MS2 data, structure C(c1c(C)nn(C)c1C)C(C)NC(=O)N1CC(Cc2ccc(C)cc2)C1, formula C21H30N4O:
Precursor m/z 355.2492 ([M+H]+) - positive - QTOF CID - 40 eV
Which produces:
strong (>30%): 145.1019 151.1237
medium (5-30%): 105.0702 123.0923 130.0782 143.0861 194.1297
weak (<5%): 91.0546 109.0766 117.0703
